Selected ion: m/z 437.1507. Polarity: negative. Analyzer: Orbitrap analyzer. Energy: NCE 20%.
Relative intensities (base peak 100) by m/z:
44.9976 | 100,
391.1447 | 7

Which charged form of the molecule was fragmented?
[M+HCOO]-
Annotate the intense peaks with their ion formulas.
391.1447 C18H23N4O4S-
What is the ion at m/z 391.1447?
C18H23N4O4S-
Which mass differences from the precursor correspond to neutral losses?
CH2O2 (formic acid from the adduct) to 391.1447
Give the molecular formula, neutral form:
C18H24N4O4S
Functional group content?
amide; methoxy; sulfonamide; benzene ring; piperidine; imidazole
Which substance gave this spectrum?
N-[(3-METHOXYPHENYL)METHYL]-1-[(1-METHYL-1H-IMIDAZOL-4-YL)SULFONYL]PIPERIDINE-4-CARBOXAMIDE
Molecular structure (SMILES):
COc1cccc(CNC(=O)C2CCN(S(=O)(=O)c3cn(C)cn3)CC2)c1
